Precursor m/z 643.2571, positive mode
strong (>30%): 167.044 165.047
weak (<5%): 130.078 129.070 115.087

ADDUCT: [2M+H]+
FORMULA: C16H20ClN3O2
FRAGMENTS: 165.047 C10H10Cl+, 130.078 C10H10+, 129.070 C10H9+
SMILES: N(C(=O)N1CCNC(=O)CC1)C(c1ccc(Cl)cc1)C1CC1
INSTRUMENT: Bruker timsTOF Pro 2
COLLISION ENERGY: 40 eV
CCS: 237.0
